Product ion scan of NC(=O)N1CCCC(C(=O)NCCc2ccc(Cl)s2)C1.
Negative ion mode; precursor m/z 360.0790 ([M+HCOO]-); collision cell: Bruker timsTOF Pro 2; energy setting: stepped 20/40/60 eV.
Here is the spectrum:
97.0096(4)
165.0249(15)
178.0320(3) "C9H8NOS-"
235.0918(100) "C12H15N2OS-"
271.0683(77) "C12H16ClN2OS-"
271.0759(10)
